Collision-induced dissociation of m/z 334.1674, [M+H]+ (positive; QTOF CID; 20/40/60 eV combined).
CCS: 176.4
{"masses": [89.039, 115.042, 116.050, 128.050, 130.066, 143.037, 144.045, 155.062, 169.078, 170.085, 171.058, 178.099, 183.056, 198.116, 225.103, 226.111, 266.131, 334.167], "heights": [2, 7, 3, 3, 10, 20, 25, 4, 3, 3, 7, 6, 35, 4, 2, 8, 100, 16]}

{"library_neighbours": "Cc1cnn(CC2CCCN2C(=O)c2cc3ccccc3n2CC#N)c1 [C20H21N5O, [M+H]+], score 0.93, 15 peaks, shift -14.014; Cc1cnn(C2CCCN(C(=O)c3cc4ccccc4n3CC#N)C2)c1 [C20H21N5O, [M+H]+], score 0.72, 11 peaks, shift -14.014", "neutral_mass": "333.1590", "candidate_formulas": "C19H19N5O (+3.5 ppm), C14H25FN3O3P (-4.9 ppm), C15H25ClFN3O2 (-5.4 ppm), C17H29Cl2NO (-7.5 ppm); 33 CHNOPSFCl formulas within 10 ppm", "formula": "C19H19N5O", "precursor_ion": "C19H20N5O+", "fragments": "266.131 C16H16N3O+, 198.116 C13H14N2+, 183.056 C11H7N2O+, 178.099 C9H12N3O+, 171.058 C10H7N2O+, 144.045 C9H6NO+, 130.066 C9H8N+, 115.042 C8H5N+", "groups": "amide; nitrile; benzene ring; indole; pyrrolidine; pyrazole", "smiles": "N#CCn1c(C(=O)N2CCCC2Cn2cccn2)cc2ccccc21", "name": "2-(2-{2-[(1H-pyrazol-1-yl)methyl]pyrrolidine-1-carbonyl}-1H-indol-1-yl)acetonitrile"}
